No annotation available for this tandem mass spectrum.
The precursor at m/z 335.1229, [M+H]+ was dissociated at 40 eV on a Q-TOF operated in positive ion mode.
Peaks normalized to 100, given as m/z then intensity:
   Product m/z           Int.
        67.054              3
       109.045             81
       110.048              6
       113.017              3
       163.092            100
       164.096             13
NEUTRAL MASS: 334.1151
FORMULA: C17H19FN2O2S
RDBE: 9
GROUPS: amide; methoxy; benzene ring; thiazole; aryl fluoride
SMILES: COCc1csc(NC(=O)C2(c3ccc(F)cc3)CCCC2)n1
NAME: 1-(4-fluorophenyl)-N-[4-(methoxymethyl)-1,3-thiazol-2-yl]cyclopentane-1-carboxamide
